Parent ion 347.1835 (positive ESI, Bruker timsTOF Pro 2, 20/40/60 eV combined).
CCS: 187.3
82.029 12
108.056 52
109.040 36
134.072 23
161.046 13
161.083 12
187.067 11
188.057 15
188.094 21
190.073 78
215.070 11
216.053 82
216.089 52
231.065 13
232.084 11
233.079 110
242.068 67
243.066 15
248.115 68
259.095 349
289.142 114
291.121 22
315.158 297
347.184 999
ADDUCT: [M+H]+
FORMULA: C16H22N6O3
FRAGMENTS: 315.158 C15H19N6O2+, 289.142 C13H17N6O2+, 259.095 C11H11N6O2+, 233.079 C9H9N6O2+, 216.053 C9H6N5O2+
RDBE: 9
SMILES: CCCCn1c(=O)[nH]c(=O)c2c1nc(-c1ccnn1C)n2CCOC
NAME: 3-butyl-7-(2-methoxyethyl)-8-(1-methyl-1H-pyrazol-5-yl)-2,3,6,7-tetrahydro-1H-purine-2,6-dione
